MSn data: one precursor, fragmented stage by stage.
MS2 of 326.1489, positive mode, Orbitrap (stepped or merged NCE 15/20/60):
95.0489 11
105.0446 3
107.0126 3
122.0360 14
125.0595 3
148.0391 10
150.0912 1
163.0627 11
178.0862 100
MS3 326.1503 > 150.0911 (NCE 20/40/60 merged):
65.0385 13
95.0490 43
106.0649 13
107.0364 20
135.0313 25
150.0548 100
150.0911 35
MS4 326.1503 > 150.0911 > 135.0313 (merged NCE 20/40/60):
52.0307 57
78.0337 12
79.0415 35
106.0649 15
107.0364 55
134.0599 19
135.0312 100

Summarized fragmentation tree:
C18H20N3O3+ -(C9H8N2O2)-> C9H12NO+
ADDUCT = [M+H]+
FORMULA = C18H19N3O3
SMILES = O(C)c1cc(OC)ccc1C(C)=Nn1c(C)cc(C)c(C#N)c1=O
NAME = 1-{[(1E)-1-(2,4-dimethoxyphenyl)ethylidene]amino}-4,6-dimethyl-2-oxo-1,2-dihydropyridine-3-carbonitrile
